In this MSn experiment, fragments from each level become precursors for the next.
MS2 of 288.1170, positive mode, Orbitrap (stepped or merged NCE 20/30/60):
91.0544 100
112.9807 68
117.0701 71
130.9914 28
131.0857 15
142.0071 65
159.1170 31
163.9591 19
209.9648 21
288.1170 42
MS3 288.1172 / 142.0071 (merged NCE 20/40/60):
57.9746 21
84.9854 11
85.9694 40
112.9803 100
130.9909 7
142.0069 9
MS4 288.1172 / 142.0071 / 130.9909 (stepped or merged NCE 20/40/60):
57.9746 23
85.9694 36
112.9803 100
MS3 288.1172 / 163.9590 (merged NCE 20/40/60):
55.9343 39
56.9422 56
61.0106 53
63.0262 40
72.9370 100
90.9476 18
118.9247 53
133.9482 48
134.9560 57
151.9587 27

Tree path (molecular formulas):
C15H18N3OS+, minus C11H14 gives C4H4N3OS+
{"adduct": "[M+H]+", "formula": "C15H17N3OS", "smiles": "O=C(c1cnsn1)N1CCCC1CCc1ccccc1"}
